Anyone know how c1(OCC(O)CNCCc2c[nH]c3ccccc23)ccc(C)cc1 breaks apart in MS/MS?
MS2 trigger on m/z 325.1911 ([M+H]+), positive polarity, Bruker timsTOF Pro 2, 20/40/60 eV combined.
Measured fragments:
91.055, 0.03 C7H7+
115.055, 0.05 C9H7+
117.067, 0.11
127.055, 0.05 C10H7+
132.081, 0.03 C9H10N+
143.074, 0.11 C10H9N+
144.082, 1.00 C10H10N+
194.118, 0.23 C11H16NO2+
325.192, 0.20 C20H25N2O2+
CCS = 176.7
